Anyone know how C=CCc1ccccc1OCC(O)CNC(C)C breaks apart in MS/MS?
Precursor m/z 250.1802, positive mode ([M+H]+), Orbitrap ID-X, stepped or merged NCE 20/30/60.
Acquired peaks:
tall (>30%): 116.107 [C6H14NO+]; 250.180 [C15H24NO2+]
medium (5-30%): 56.049 [C3H6N+]; 72.081 [C4H10N+]; 74.060 [C3H8NO+]; 91.054 [C7H7+]; 98.096 [C6H12N+]; 107.049 [C7H7O+]; 147.080 [C10H11O+]; 173.096 [C12H13O+]
short (<5%): 41.038 [C3H5+]; 43.054 [C3H7+]; 58.065 [C3H8N+]; 117.070 [C9H9+]; 131.049 [C9H7O+]; 132.057 [C9H8O+]; 145.065 [C10H9O+]; 145.101 [C11H13+]; 208.133 [C12H18NO2+]; 232.169 [C15H22NO+]
